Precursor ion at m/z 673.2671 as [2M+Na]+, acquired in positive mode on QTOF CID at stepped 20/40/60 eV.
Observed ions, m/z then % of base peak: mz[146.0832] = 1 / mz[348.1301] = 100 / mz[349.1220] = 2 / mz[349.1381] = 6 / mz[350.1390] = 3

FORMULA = C16H18F3N3O
